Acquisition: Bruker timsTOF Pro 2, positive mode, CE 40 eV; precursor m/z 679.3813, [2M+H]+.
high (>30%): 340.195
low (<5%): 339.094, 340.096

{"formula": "C18H29NO3S", "fragments": "340.195 C18H30NO3S+", "rdbe": "5", "smiles": "O=C(C(C1CCC1)C1CCC1)N1CCCC2(CCS(=O)(=O)C2)C1", "name": "7-(2,2-dicyclobutylacetyl)-2lambda6-thia-7-azaspiro[4.5]decane-2,2-dione"}
